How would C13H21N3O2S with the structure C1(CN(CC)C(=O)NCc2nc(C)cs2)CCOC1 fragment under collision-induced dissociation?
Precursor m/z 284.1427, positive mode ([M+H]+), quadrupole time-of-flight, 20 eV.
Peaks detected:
# m/z, 相対強度 %
155.0280, 100.0
130.1231, 48.9
112.0222, 22.7
284.1437, 11.5
83.0496, 8.2
